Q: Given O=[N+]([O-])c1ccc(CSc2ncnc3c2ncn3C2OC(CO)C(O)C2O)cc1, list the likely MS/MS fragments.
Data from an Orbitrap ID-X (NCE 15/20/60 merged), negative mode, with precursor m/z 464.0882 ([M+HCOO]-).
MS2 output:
mass|Abundance|ion
150.0006|72|C5H2N4S-
223.0621|3|
252.0525|3|
253.0600|23|
286.0393|100|
